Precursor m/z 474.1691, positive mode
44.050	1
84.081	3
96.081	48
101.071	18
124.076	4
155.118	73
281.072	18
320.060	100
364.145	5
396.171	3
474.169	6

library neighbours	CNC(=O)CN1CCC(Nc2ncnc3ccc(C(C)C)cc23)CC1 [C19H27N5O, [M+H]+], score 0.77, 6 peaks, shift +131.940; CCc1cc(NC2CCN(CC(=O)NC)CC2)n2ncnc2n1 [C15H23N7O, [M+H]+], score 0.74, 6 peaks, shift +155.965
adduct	[M+H]+
neutral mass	473.1630
formula	C23H25ClFN5O3
class	Carboxylic acids and derivatives / Amino acids, peptides, and analogues
groups	amide, methoxy, tertiary amine, aniline nitrogen, benzene ring, piperidine, pyrimidine
smiles	CNC(=O)CN1CCC(Oc2cc3c(Nc4cccc(Cl)c4F)ncnc3cc2OC)CC1
name	Sapitinib
instrument	Orbitrap ID-X
collision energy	30% (normalized)
